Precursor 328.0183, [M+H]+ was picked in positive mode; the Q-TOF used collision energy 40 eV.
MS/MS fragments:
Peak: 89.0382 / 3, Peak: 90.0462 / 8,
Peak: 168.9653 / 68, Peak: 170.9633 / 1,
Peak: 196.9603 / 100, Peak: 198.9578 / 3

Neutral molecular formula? C13H14BrNO4
Structural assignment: Cc1ccc(Br)cc1C(=O)N1CCOC(C(=O)O)C1
